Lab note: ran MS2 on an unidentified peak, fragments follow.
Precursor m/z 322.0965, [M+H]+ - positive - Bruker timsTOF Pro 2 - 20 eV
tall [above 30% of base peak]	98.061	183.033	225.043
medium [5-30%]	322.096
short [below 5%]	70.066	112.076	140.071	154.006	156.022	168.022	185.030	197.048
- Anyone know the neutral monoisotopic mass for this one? 321.0880
- Which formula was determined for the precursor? C15H17ClN3O3+
- Fragmentation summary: 225.043 C10H10ClN2O2+; 183.033 C8H8ClN2O+; 98.061 C5H8NO+
- State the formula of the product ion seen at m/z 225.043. C10H10ClN2O2+
- Neutral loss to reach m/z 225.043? C5H7NO
- Molecular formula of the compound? C15H16ClN3O3
- Total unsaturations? 9
- Please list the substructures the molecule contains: lactam, methoxy, benzene ring, aryl chloride
- Structure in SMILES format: c1cc(Cl)c(OC)c(-c2noc(CC3CCCC(=O)N3)n2)c1
